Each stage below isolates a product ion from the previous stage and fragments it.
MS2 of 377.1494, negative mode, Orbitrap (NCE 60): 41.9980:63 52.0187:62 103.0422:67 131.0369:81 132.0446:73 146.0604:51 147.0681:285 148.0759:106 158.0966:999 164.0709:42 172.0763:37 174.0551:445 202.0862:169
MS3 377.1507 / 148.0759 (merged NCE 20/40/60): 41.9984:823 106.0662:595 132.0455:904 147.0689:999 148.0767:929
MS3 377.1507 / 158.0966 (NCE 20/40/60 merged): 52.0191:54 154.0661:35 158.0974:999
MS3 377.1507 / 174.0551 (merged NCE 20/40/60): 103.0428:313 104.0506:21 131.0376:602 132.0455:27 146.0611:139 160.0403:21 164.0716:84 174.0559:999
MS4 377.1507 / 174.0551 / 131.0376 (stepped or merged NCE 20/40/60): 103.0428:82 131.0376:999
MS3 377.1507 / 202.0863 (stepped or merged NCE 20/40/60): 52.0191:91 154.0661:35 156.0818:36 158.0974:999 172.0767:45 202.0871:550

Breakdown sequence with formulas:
C22H21N2O4-, minus C13H11NO3 gives C9H10NO-
C22H21N2O4-, minus C11H9NO4 gives C11H12N-
C22H21N2O4-, minus C12H13NO2 gives C10H8NO2-, minus C2H3O gives C8H5NO-
C22H21N2O4-, minus C10H9NO2 gives C12H12NO2-
Name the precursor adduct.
[M-H]-
What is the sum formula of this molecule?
C22H22N2O4
Which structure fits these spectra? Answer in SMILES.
c1cccc2c1C1(CCCN(C(=O)Cc3ccc(NC(C)=O)cc3)C1)OC2=O
